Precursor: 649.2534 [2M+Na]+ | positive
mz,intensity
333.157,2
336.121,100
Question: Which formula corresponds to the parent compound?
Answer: C18H19NO4
Question: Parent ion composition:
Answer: C36H38N2NaO8+
Question: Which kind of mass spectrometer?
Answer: Bruker timsTOF Pro 2
Question: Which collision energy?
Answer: stepped 20/40/60 eV
Question: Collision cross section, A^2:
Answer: 251.7
